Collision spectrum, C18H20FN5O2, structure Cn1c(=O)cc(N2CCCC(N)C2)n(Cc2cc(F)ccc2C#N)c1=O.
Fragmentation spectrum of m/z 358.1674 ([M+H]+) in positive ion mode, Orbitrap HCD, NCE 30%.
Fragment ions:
strong [> 30 %] at m/z 84.0807 [C5H10N+] 152.0506 207.1003 [C10H13N3O2+] 284.1196 [C16H15FN3O+] 341.1407 [C18H18FN4O2+].
medium [5–30 %] at m/z 67.0542 [C5H7+] 83.0729 [C5H9N+] 134.0402 [C8H5FN+] 151.0866 169.0974 194.0925 [C9H12N3O2+] 206.0926 [C10H12N3O2+] 208.1083 [C10H14N3O2+] 287.0941 [C14H12FN4O2+] 301.1460 [C16H18FN4O+] 358.1673 [C18H21FN5O2+].
